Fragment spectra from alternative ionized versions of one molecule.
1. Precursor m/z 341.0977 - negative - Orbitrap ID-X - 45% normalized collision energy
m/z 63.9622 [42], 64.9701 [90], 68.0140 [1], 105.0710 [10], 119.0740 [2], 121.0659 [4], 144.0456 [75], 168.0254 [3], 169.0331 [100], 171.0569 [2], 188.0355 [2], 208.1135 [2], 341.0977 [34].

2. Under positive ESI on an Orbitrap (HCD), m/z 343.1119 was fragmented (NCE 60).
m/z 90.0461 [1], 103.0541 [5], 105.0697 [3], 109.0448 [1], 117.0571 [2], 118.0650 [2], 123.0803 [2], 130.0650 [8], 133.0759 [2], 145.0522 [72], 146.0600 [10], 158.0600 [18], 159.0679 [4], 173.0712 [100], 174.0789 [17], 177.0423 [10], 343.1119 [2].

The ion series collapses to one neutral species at 342.1050 from 341.0977 as [M-H]-, 342.1046 from 343.1119 as [M+H]+.
{"formula": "C18H18N2O3S", "fragments": "from the [M+H]+ precursor, 174.0789 C10H10N2O+; 173.0712 C10H9N2O+; 158.0600 C10H8NO+; 146.0600 C9H8NO+; 145.0522 C9H7NO+", "smiles": "Cc1ccc(S(=O)(=O)NCc2cncc(-c3ccco3)c2)cc1C"}
